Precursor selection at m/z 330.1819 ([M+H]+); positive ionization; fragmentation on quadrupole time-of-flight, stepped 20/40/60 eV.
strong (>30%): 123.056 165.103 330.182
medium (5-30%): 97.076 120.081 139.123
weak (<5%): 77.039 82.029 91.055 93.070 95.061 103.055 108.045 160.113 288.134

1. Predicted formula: C18H23N3O3
2. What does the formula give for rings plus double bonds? 9
3. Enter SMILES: CCCn1nc(C)c(C(=O)Nc2ccc(C(C)C(=O)O)cc2)c1C
